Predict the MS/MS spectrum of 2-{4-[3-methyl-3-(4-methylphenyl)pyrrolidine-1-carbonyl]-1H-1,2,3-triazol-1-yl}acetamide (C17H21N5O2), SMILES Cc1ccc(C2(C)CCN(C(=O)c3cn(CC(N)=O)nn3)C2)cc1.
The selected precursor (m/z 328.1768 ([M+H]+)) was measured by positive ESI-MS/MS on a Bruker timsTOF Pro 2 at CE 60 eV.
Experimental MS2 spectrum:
tall (above 30% of base peak): 91.0554, 105.0708, 117.0706, 129.0706, 131.0862, 142.0784 | medium (5-30%): 115.0551, 159.1094
